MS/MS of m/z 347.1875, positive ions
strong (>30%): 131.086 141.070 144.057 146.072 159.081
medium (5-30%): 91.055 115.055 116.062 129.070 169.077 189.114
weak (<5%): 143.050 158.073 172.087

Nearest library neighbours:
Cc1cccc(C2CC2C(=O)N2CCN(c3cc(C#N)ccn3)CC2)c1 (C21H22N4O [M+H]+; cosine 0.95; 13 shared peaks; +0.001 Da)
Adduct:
[M+H]+
Molecular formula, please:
C21H22N4O
Which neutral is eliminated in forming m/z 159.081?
C10H12N4
Resolved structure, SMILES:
C1C(C(=O)N2CCN(c3ccc(C#N)cn3)CC2)C1c1ccccc1C
What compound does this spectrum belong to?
6-{4-[2-(2-methylphenyl)cyclopropanecarbonyl]piperazin-1-yl}pyridine-3-carbonitrile
MS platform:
Bruker timsTOF Pro 2
Which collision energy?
40 eV
Collision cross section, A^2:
179.9
